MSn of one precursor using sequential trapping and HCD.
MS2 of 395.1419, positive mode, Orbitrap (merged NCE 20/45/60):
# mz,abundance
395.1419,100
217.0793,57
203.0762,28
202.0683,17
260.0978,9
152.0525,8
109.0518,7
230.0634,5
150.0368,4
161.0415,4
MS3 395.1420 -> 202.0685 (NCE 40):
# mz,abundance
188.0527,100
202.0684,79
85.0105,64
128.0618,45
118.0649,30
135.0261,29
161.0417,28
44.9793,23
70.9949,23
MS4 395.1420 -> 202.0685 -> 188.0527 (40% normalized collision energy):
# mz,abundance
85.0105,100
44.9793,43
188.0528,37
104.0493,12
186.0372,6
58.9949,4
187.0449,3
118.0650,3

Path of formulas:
C22H23N2O3S+ -(C10H11NO3)-> C12H12NS+ -(CH2)-> C11H10NS+
By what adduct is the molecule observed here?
[M+H]+
Anyone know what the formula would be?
C22H22N2O3S
What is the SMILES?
CC(=O)c1ccc(OCC(=O)NCc2sc(-c3ccccc3C)nc2C)cc1
